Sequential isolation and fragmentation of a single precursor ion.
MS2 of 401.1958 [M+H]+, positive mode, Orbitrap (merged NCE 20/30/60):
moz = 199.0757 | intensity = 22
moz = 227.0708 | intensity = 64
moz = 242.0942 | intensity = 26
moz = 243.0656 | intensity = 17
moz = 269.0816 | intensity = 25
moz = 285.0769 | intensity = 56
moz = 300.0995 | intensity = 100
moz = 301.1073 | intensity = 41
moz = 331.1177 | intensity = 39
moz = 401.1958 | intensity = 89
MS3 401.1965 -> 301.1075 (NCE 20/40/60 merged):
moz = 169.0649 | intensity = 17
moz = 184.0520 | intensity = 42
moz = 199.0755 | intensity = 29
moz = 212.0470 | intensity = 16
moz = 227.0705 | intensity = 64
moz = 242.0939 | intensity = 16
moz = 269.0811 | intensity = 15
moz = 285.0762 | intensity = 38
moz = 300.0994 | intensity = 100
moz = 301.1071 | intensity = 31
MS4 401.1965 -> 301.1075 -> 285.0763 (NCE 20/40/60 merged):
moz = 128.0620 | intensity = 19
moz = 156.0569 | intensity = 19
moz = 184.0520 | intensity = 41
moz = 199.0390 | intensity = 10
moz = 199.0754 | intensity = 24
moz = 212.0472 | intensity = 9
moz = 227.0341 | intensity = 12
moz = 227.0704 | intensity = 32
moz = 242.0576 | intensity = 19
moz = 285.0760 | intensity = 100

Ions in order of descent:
C23H29O6+ -(C6H12O)-> C17H17O5+ -(CH4)-> C16H13O5+
Suggest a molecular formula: C23H28O6. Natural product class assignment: Shikimates and Phenylpropanoids; Lignans; Dibenzocyclooctadienes lignans. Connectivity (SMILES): COc1cc2c(c(OC)c1OC)-c1c(cc3c(c1OC)OCO3)CC(C)C(C)C2.
